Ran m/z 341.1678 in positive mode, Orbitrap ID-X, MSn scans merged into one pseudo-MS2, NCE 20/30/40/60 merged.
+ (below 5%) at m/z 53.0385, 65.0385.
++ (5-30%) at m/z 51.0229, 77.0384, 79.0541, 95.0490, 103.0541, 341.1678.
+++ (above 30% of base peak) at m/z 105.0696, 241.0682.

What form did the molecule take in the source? [M+H]+. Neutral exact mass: 340.1609. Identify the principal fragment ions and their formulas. 241.0682 C15H13OS+; 105.0696 C8H9+; 95.0490 C6H7O+; 79.0541 C6H7+; 51.0229 C4H3+. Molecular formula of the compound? C20H24N2OS. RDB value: 10. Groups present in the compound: tertiary amine, benzene ring, piperazine. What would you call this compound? 3-methylbenzyl 4-[(4-methyl-1-piperazinyl)carbothioyl]phenyl ether. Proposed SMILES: Cc1cccc(COc2ccc(C(=S)N3CCN(C)CC3)cc2)c1.
